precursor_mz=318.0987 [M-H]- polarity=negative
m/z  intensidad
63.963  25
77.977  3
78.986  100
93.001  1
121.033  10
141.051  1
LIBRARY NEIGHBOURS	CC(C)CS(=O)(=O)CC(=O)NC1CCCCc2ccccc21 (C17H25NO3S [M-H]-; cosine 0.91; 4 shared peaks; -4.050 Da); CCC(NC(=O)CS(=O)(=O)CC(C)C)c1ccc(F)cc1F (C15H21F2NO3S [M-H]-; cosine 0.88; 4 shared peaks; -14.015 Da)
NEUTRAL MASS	319.1054
CANDIDATE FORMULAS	C7H19F2N7OS2 (-0.3 ppm), C9H23ClN3O5P (-1.3 ppm), C14H19F2NO3S (+1.9 ppm), C11H18ClF4N3O (-4.6 ppm), C11H23F2NO3S2 (-8.7 ppm); 55 CHNOPSFCl formulas within 10 ppm
FORMULA	C14H19F2NO3S
FRAGMENTS	121.033 C4H9O2S-; 78.986 CH3O2S-; 63.963 O2S-
SMILES	CCCS(=O)(=O)CC(=O)NCC(C)c1ccc(F)c(F)c1
INSTRUMENT	Bruker timsTOF Pro 2
COLLISION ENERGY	40 eV
CCS	173.0
